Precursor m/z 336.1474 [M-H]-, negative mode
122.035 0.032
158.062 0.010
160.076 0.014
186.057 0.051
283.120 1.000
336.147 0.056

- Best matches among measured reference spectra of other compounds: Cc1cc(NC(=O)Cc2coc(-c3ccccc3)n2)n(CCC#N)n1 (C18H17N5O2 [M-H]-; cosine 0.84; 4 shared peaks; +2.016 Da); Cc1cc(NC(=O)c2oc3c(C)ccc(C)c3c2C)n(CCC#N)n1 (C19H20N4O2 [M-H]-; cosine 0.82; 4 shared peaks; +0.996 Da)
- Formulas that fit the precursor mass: C12H25Cl2N7 (-0.5 ppm), C18H19N5O2 (+2.4 ppm), C14H24FNO7 (+3.0 ppm), C13H20ClN9 (+4.9 ppm), C17H23NO6 (+6.3 ppm); 37 CHNOPSFCl formulas within 10 ppm
- Provide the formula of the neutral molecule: C18H19N5O2
- Write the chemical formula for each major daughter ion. 283.120 C15H15N4O2-, 186.057 C11H8NO2-, 122.035 C5H4N3O-
- Functional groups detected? amide, lactam, nitrile, benzene ring, pyrazole
- Output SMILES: Cc1cc(NC(=O)C2CC(=O)N(C)c3ccccc32)nn1CCC#N
- Name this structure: N-[1-(2-cyanoethyl)-5-methyl-1H-pyrazol-3-yl]-1-methyl-2-oxo-1,2,3,4-tetrahydroquinoline-4-carboxamide
- MS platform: Bruker timsTOF Pro 2
- Energy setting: 20 eV
- Collision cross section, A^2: 190.8
